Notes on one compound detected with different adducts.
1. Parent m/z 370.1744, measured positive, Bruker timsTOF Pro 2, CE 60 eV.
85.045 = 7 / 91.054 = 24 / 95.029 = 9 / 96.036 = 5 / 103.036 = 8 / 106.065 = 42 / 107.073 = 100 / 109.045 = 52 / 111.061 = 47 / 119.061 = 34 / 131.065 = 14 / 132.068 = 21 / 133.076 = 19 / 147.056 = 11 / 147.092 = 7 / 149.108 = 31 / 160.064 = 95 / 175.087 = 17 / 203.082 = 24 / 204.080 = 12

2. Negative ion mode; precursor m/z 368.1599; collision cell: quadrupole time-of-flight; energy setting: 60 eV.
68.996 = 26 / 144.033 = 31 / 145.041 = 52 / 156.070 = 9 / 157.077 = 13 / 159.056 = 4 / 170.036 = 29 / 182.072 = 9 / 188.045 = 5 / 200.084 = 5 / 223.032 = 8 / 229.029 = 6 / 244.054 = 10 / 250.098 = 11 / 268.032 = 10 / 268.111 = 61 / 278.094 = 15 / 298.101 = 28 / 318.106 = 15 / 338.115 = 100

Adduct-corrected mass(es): 369.1671 from 370.1744 as [M+H]+, 369.1672 from 368.1599 as [M-H]-.
{"formula": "C18H22F3N3O2", "fragments": "from the [M-H]- precursor, 338.115 C16H15F3N3O2-; 170.036 C9H4N3O-; 145.041 C8H5N2O-; 144.033 C8H4N2O-; 68.996 CF3-", "smiles": "CC1C(=O)Nc2cc(C(=O)NC(C3CCCC3)C(F)(F)F)ccc2N1C"}
